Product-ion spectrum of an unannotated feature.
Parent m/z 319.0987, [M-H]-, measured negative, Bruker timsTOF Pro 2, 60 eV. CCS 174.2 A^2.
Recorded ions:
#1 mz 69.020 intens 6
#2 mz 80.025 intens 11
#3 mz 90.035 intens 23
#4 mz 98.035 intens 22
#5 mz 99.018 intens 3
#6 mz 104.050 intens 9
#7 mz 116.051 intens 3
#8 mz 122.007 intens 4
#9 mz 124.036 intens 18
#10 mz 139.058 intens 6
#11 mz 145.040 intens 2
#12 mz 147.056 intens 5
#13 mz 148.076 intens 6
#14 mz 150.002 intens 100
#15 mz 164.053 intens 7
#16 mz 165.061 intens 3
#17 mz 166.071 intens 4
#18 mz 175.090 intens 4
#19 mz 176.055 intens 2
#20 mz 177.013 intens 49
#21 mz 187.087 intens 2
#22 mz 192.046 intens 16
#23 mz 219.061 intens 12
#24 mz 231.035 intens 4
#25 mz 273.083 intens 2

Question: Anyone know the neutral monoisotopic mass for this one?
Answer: 320.1055
Question: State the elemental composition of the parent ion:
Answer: C13H15N6O2S-
Question: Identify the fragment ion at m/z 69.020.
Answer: CHN4-
Question: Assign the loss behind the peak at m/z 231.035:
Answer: C3H8N2O
Question: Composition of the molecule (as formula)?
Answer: C13H16N6O2S
Question: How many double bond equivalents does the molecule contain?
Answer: 9
Question: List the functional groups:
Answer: amide; thiophene
Question: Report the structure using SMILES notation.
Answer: CC1CCc2c(sc(NC(=O)Cn3cnnn3)c2C(N)=O)C1
